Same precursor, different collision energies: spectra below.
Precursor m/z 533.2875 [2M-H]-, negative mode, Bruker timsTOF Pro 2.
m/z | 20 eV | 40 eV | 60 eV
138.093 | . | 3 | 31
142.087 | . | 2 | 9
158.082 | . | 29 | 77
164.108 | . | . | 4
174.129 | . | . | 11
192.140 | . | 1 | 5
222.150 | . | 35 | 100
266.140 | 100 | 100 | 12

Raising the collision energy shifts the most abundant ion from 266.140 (C14H20NO4-) to 222.150 (C13H20NO2-).
- What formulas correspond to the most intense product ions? 266.140 C14H20NO4-, 222.150 C13H20NO2-, 174.129 C12H16N-, 158.082 C7H12NO3-, 138.093 C8H12NO-
- Which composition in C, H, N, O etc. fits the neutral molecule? C14H21NO4
- SMILES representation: O=C(O)CN(C(=O)C1CC=CCC1)C1CCOCC1
- Compound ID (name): 2-[1-(cyclohex-3-en-1-yl)-N-(oxan-4-yl)formamido]acetic acid
